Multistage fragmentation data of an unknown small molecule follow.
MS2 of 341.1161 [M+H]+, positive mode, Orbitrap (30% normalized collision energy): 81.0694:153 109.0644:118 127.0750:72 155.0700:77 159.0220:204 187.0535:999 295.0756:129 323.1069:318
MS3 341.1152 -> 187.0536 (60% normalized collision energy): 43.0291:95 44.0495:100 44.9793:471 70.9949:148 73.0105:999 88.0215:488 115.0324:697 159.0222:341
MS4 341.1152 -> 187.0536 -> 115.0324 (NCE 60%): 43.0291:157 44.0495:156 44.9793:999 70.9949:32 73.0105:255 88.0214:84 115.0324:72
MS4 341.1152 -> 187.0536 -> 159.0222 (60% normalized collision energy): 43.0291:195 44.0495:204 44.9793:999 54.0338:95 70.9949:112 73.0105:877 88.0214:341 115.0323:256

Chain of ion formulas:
C15H21N2O5S+ -(C8H10O3)-> C7H11N2O2S+ -(C3H4O2)-> C4H7N2S+
C15H21N2O5S+ -(C8H10O3)-> C7H11N2O2S+ -(C2H4)-> C5H7N2O2S+
formula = C15H20N2O5S
smiles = CCOC(=O)c1sc(NC(=O)C2CCCCC2C(=O)O)nc1C
